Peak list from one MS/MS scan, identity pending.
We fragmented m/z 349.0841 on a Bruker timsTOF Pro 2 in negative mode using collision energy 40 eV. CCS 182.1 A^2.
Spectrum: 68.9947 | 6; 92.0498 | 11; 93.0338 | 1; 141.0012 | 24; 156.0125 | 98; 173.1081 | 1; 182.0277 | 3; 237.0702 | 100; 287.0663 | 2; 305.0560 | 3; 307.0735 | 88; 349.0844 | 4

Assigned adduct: [M-H]-. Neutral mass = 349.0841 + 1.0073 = 350.0914 Da.
Accurate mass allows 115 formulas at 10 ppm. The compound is C14H17F3N2O3S (+0.5 ppm, 6 rings plus double bonds).
Annotated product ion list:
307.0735 C12H14F3N2O2S-, loss of ketene (C2H2O)
237.0702 C11H13N2O2S-, loss of C3H3F3O
156.0125 C6H6NO2S-, loss of C8H10F3NO
141.0012 C6H5O2S-, loss of C8H11F3N2O
92.0498 C6H6N-, loss of C8H10F3NO3S
68.9947 CF3-, loss of C13H16N2O3S
Cleavage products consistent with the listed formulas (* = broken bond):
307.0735 *N1CC(NS(=O)(=O)c2ccccc2)CCC1C(F)(F)F
237.0702 *C1CCC(NS(=O)(=O)c2ccccc2)CN1*
156.0125 *NS(=O)(=O)c1ccccc1
141.0012 *S(=O)(=O)c1ccccc1
The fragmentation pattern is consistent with CC(=O)N1CC(NS(=O)(=O)c2ccccc2)CCC1C(F)(F)F, formula C14H17F3N2O3S.
